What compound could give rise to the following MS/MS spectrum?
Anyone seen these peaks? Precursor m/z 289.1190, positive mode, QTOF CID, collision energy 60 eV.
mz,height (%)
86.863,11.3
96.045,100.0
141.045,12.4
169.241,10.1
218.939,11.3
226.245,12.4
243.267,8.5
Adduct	[M+H]+
Formula	C15H16N2O4
Smiles	Cc1nc(C)c(C(=O)NC(Cc2ccccc2)C(=O)O)o1
